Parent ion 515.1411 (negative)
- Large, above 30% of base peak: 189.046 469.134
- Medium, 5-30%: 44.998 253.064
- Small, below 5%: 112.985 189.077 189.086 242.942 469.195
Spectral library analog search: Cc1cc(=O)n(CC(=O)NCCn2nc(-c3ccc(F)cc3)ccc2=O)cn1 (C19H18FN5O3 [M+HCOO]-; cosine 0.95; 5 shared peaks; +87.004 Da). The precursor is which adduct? [M+HCOO]-. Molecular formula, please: C23H23FN4O4S. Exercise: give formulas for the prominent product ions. 469.134 C23H22FN4O4S-; 253.064 C11H13N2O3S-. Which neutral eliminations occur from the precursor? CH2O2 (formic acid from the adduct) to 469.134. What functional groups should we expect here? amide; sulfonamide; benzene ring; pyrrolidine; aryl fluoride. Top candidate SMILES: O=C(NCCn1nc(-c2ccc(F)cc2)ccc1=O)c1ccc(S(=O)(=O)N2CCCC2)cc1. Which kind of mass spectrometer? Orbitrap ID-X. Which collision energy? NCE 20%.
